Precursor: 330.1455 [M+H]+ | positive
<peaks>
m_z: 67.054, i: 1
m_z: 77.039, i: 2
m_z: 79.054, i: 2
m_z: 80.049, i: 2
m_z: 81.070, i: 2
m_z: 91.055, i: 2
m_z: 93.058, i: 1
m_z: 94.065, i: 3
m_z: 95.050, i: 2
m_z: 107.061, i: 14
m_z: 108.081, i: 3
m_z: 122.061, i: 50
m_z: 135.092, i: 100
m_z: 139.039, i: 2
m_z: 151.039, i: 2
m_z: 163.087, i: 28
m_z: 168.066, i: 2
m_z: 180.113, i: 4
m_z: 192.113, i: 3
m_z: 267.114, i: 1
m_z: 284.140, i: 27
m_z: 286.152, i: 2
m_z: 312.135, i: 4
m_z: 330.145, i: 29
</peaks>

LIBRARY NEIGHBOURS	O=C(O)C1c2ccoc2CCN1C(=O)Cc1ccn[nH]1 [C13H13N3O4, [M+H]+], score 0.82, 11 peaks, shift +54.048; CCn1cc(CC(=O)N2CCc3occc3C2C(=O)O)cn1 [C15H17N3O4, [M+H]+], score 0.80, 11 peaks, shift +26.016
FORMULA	C17H19N3O4
FRAGMENTS	284.140 C16H18N3O2+; 163.087 C9H11N2O+; 135.092 C8H11N2+; 122.061 C7H8NO+; 107.061 C6H7N2+
SMILES	O=C(O)C1c2ccoc2CCN1C(=O)Cc1n[nH]c2c1CCCC2
INSTRUMENT	Bruker timsTOF Pro 2
COLLISION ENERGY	20/40/60 eV combined
CCS	180.1
